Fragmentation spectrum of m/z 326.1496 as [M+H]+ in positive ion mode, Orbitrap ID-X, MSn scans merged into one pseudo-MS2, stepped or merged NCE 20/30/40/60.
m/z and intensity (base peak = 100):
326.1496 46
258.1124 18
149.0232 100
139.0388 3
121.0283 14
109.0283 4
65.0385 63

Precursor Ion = C18H20N3O3+
Formula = C18H19N3O3
Rdbe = 11
Smiles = C1CC2CC(n3ccnc3)CC1N2C(=O)c1ccc2c(c1)OCO2
